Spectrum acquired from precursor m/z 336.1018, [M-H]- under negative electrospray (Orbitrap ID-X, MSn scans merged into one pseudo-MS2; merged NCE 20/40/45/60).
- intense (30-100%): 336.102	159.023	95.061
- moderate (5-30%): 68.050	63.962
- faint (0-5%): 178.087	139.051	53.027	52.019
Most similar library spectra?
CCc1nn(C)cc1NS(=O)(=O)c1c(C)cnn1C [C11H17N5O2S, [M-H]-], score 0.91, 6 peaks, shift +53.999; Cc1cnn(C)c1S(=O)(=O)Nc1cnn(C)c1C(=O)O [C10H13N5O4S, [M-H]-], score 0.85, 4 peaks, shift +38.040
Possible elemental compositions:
C13H21F2N3OS2 (-1.0 ppm), C15H19N3O4S (-1.6 ppm), C15H25ClFNS2 (-3.0 ppm), C10H22F2NO7P (-3.3 ppm); 35 CHNOPSFCl formulas within 5 ppm
Top-ranked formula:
C15H19N3O4S
Formula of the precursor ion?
C15H18N3O4S-
Please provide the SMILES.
Cc1cnn(C)c1S(=O)(=O)Nc1ccc(CCCC(=O)O)cc1
